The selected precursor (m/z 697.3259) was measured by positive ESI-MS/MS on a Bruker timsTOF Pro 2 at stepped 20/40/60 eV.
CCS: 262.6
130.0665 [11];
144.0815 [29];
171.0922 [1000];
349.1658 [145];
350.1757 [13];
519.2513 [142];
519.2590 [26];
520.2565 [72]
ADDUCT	[2M+H]+
FORMULA	C20H20N4O2
FRAGMENTS	349.1658 C20H21N4O2+; 171.0922 C11H11N2+
GROUPS	aniline nitrogen, carbamate, benzene ring, pyrazole
NAME	3-[4-({[5-(3-methylphenyl)-1H-pyrazol-4-yl]methyl}amino)phenyl]-1,3-oxazolidin-2-one
SMILES	c1(-c2cccc(C)c2)[nH]ncc1CNc1ccc(N2CCOC2=O)cc1
